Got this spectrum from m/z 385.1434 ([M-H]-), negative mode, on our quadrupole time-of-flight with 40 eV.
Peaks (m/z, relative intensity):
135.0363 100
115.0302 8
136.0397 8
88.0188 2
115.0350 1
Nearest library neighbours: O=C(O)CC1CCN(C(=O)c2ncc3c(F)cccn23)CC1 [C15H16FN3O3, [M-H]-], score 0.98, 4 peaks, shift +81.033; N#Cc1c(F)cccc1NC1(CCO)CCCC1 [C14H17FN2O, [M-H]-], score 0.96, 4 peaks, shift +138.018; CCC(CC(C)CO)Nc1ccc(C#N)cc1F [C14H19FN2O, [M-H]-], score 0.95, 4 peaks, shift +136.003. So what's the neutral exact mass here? 386.1503. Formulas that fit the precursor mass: C19H23N4O3P (-0.3 ppm), C18H19FN6O3 (+1.1 ppm), C22H23FO5 (-5.9 ppm), C9H22F4N6O6 (-7.8 ppm); 114 CHNOPSFCl formulas within 10 ppm. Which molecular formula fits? C18H19FN6O3. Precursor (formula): C18H18FN6O3-. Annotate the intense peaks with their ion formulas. 135.0363 C7H4FN2-, 115.0302 C7H3N2-. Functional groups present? amide, pyridine, pyrrolidine, imidazole, pyrimidine, aryl fluoride. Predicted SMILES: Cn1c(N2CCC(NC(=O)c3ncc4c(F)cccn34)C2)cc(=O)n(C)c1=O.
